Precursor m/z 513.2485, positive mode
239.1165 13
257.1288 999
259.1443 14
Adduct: [2M+H]+. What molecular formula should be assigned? C15H16N2O2. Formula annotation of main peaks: 257.1288 C15H17N2O2+. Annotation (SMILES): c12cccc(NC(=O)C3CC3C)c1ccn(C)c2=O. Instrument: Bruker timsTOF Pro 2. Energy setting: 20 eV. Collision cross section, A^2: 216.0.
